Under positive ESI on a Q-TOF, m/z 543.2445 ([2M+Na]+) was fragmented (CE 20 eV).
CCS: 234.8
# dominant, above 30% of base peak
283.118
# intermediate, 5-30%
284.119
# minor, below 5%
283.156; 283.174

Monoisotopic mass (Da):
260.1273
Determine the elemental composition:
C13H16N4O2
